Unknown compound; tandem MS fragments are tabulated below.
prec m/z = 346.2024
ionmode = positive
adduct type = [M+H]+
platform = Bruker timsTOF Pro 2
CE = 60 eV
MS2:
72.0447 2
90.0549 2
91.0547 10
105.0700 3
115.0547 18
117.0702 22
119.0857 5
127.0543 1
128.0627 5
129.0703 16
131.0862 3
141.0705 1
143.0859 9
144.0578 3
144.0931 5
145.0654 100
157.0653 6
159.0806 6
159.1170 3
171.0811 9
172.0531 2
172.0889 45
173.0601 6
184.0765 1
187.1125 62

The [M+H]+ assignment implies a neutral mass of 346.2024 - 1.0073 = 345.1951 Da.
Candidates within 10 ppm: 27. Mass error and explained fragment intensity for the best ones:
C11H29FN5O4P +2.9 ppm, 57%
C20H27NO4 +3.2 ppm, 98%
C18H24FN5O -4.0 ppm, 97%
C10H26ClF2N9 -4.8 ppm, 55%
C20H28ClN3 -5.9 ppm, 93%
Fragment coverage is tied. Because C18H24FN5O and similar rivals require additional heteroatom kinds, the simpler C20H27NO4 is chosen (+3.2 ppm; RDBE 8).
Fragment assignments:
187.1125 C13H15O+, loss of C7H13NO3
172.0889 C12H12O+, loss of C8H16NO3
171.0811 C12H11O+, loss of C8H17NO3
145.0654 C10H9O+, loss of C10H19NO3
143.0859 C11H11+, loss of C9H17NO4
129.0703 C10H9+, loss of C10H19NO4
117.0702 C9H9+, loss of C11H19NO4
115.0547 C9H7+, loss of C11H21NO4
91.0547 C7H7+, loss of C13H21NO4; benzyl/tropylium
Formula C20H27NO4 - structure c12cc(C(C)C)c(C)cc1occ2CC(=O)NCCC(=O)OC(C)C.
